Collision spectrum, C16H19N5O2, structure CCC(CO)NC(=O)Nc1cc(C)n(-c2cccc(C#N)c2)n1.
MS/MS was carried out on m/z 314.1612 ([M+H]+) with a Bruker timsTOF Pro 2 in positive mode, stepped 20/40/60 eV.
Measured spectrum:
**Moderate (5–30 %)** 157.0690 155.0607 [C10H7N2+] 142.0531
**Intense (> 30 %)** 314.1616 [C16H20N5O2+] 225.0775 [C12H9N4O+] 199.0982 [C11H11N4+] 90.0919 [C4H12NO+]
